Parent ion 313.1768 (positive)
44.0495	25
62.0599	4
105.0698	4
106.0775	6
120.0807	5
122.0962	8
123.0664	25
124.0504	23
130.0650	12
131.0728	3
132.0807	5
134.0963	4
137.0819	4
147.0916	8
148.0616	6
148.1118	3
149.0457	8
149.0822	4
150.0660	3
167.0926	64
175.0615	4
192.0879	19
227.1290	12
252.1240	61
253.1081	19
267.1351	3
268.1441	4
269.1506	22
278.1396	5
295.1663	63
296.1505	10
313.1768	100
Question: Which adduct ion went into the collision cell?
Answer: [M+H]+
Question: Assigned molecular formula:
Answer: C16H20N6O
Question: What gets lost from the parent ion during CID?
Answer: H2O (water) to 295.1663
Question: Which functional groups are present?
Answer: alcohol, aniline nitrogen, benzene ring, pyrazole, pyrimidine
Question: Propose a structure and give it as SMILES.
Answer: Cc1cc(C)cc(Nc2nc(NCCO)c3cnn(C)c3n2)c1
Question: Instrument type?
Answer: Orbitrap ID-X
Question: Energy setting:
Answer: 45% (normalized)
